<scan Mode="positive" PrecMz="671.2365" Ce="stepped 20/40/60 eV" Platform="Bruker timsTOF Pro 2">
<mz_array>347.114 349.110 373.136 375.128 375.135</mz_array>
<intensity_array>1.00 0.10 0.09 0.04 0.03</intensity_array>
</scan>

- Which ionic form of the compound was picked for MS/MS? [2M+Na]+
- Neutral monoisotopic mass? 324.1241
- Formula: C16H21ClN2O3
